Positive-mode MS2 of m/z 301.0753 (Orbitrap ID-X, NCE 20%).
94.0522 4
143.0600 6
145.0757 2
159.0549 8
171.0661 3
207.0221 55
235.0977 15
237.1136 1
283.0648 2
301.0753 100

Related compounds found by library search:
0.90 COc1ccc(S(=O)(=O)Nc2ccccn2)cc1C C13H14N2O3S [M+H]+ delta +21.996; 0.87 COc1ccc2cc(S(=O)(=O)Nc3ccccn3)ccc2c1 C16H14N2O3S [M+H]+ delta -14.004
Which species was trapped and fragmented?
[M+H]+
Candidate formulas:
C14H12N4O2S (-0.2 ppm), C14H18ClO3P (-0.6 ppm), C15H18Cl2O2 (-1.2 ppm), C11H10F2N4O4 (+3.4 ppm); 27 CHNOPSFCl formulas within 5 ppm
Which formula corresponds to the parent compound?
C14H12N4O2S
Note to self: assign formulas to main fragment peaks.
207.0221 C9H7N2O2S+, 94.0522 C5H6N2+
Name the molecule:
4-(1H-pyrazol-1-yl)-N-(pyridin-2-yl)benzene-1-sulfonamide
Inferred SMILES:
c1cccc(NS(=O)(=O)c2ccc(-n3cccn3)cc2)n1
